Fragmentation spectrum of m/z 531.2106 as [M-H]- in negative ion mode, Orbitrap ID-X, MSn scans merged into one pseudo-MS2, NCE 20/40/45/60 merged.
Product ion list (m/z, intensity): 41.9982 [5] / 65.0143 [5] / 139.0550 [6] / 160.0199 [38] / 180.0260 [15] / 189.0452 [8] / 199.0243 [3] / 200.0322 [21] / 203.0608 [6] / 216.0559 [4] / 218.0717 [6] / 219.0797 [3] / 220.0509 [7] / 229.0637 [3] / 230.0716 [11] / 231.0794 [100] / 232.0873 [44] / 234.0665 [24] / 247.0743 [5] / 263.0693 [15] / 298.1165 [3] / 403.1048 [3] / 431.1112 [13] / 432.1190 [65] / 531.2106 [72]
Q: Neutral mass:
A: 532.2198
Q: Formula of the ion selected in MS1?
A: C29H26F3N6O-
Q: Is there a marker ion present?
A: 41.9982 = cyanate
Q: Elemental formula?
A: C29H27F3N6O
Q: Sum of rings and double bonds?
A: 18
Q: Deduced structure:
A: Cc1ccc(C(=O)Nc2ccc(CN3CCN(C)CC3)c(C(F)(F)F)c2)cc1C#Cc1cnc2[nH]ncc2c1
